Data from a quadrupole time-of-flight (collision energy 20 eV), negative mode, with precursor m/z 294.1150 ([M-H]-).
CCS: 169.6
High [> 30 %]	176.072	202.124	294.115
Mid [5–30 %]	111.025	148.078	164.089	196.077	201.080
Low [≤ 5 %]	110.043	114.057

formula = C15H18FNO4
smiles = CCC(Oc1ccccc1F)C(=O)N1CCC(C(=O)O)C1
